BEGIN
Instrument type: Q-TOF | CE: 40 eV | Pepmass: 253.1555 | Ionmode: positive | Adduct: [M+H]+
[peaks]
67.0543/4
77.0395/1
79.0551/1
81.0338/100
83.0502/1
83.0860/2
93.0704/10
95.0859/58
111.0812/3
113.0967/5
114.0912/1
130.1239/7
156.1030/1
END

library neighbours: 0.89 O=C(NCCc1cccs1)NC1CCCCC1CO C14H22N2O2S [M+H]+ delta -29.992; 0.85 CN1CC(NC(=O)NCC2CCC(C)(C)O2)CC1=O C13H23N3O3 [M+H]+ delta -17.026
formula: C13H20N2O3
fragments: 130.1239 C7H16NO+; 113.0967 C7H13O+; 95.0859 C7H11+; 93.0704 C7H9+; 81.0338 C5H5O+
smiles: CC1CC(CNC(=O)NCc2ccco2)CCO1
name: 3-[(furan-2-yl)methyl]-1-[(2-methyloxan-4-yl)methyl]urea
